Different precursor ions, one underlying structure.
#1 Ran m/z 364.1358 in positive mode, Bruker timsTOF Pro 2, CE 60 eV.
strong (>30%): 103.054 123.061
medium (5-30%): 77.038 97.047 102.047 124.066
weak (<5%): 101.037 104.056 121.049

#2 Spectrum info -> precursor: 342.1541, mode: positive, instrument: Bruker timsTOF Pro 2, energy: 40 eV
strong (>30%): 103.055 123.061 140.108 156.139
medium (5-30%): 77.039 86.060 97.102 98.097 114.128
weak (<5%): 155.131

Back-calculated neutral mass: 341.1466 from 364.1358 as [M+Na]+, 341.1468 from 342.1541 as [M+H]+.
1. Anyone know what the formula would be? C17H24FNO3S
2. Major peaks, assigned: from the [M+Na]+ precursor, 123.061 C8H8F+, 103.054 C8H7+, 102.047 C8H6+, 77.038 C6H5+
3. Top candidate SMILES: CC1CCCC(C)N1C(=O)CS(=O)(=O)C(C)c1cccc(F)c1
4. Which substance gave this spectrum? 1-(2,6-dimethylpiperidin-1-yl)-2-[1-(3-fluorophenyl)ethanesulfonyl]ethan-1-one
